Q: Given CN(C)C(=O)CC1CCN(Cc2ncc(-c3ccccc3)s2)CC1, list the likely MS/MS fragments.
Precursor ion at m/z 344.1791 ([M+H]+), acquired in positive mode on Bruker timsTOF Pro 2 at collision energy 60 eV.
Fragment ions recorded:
- MODERATE [5-30%]: 79.0556, 81.0712, 96.0819, 128.0501, 130.0664, 138.0922, 183.1506
- MAJOR [above 30% of base peak]: 72.0458, 103.0551, 110.0974, 134.0193, 140.1079, 147.0271, 154.1233, 174.0383
CCS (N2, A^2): 188.3
